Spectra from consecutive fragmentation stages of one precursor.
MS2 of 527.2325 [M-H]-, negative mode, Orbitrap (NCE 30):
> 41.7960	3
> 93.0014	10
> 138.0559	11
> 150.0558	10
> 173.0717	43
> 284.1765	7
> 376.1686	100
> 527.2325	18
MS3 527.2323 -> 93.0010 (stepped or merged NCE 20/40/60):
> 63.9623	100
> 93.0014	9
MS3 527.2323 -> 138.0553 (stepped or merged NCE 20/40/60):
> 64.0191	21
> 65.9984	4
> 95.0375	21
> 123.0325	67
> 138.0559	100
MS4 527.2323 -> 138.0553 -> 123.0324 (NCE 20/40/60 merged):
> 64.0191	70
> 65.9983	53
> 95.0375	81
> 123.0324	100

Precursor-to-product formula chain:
C27H35N4O5S- -(C25H30N4O3)-> C2H5O2S-
C27H35N4O5S- -(C20H27N3O3S)-> C7H8NO2- -(CH3)-> C6H5NO2-
Which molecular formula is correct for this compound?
C27H36N4O5S
Assign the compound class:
Indoles and derivatives / Indolecarboxylic acids and derivatives
Structure, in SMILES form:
COc1cc(C)[nH]c(=O)c1CNC(=O)c1c(C)n(C(C)C2CCN(S(=O)(=O)CC)CC2)c2ccccc12
